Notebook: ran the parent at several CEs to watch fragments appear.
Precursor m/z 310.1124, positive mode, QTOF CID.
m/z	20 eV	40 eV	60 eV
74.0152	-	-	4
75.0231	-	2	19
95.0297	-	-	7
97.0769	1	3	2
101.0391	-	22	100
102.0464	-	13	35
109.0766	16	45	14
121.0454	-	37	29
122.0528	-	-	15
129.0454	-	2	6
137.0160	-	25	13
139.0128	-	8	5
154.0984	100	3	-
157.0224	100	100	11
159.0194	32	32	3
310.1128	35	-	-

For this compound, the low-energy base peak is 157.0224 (C8H7ClF+) and the high-energy base peak is 101.0391 (C8H5+).
1. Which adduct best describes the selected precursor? [M+H]+
2. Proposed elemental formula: C15H17ClFN3O
3. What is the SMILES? Cc1cc(C)n(CC(=O)NC(C)c2ccc(F)cc2Cl)n1
